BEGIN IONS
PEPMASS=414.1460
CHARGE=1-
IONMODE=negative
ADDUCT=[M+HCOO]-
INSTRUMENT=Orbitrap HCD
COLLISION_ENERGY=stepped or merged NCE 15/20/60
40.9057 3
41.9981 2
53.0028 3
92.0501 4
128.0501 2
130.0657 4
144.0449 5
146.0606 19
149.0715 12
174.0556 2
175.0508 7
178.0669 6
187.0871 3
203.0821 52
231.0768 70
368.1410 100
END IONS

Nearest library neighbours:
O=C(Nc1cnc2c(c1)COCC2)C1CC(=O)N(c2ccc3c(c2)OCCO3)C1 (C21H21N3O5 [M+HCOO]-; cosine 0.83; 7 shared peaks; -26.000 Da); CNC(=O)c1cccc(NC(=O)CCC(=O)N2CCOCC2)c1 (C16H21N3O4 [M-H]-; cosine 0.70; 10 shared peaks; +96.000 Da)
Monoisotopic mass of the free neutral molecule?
369.1489
Formula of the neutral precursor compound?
C20H20FN3O3
Formula, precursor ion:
C21H21FN3O5-
Can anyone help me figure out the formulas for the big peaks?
368.1410 C20H19FN3O3-, 231.0768 C12H11N2O3-, 203.0821 C11H11N2O2-, 149.0715 C8H9N2O-, 146.0606 C9H8NO-
Best-matching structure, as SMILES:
CNC(=O)c1cccc(NC(=O)C2CC(=O)N(c3ccc(F)c(C)c3)C2)c1
